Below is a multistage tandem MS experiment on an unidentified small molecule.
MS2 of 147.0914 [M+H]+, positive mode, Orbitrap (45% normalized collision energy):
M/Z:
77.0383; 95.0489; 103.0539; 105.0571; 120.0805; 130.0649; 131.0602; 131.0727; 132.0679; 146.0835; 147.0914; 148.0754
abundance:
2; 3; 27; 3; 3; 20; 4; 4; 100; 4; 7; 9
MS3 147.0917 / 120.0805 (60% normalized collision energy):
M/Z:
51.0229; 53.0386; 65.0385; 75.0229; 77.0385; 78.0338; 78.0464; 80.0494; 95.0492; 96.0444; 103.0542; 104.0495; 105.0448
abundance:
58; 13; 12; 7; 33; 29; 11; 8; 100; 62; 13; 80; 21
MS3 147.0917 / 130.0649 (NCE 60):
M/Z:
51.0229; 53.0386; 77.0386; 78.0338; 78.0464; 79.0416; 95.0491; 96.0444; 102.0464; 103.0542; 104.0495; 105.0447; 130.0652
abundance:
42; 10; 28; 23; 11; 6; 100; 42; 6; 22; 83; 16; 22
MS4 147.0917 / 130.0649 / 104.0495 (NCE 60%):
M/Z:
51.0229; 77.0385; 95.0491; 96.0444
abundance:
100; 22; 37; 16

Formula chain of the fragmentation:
C9H11N2+, minus CHN gives C8H10N+
C9H11N2+, minus H3N gives C9H8N+, minus C2H2 gives C7H6N+
Q: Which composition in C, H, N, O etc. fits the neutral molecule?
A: C9H10N2
Q: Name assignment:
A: 5-Amino-2-methylindole
Q: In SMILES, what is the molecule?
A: Cc1cc2cc(N)ccc2[nH]1
